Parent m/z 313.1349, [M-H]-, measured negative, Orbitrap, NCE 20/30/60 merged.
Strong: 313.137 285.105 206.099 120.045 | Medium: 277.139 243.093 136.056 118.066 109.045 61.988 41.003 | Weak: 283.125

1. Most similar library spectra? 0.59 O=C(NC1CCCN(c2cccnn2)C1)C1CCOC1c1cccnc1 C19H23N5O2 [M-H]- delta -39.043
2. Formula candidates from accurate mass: C21H18N2O (+0.8 ppm), C18H19FN2O2 (-2.8 ppm), C12H27ClN2O3S (-2.9 ppm); 22 CHNOPSFCl formulas within 5 ppm
3. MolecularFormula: C18H19FN2O2
4. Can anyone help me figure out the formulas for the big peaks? 285.105 C16H14FN2O2-; 206.099 C12H13FNO-; 136.056 C8H7FN-; 120.045 C7H6NO-; 41.003 C2HO-
5. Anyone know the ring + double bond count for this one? 10
6. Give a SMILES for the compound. Cc1ccc(CNC(=O)C2CCOC2c2ccncc2)cc1F
7. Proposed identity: rac-(2R,3R)-N-[(3-fluoro-4-methylphenyl)methyl]-2-(pyridin-4-yl)oxolane-3-carboxamide
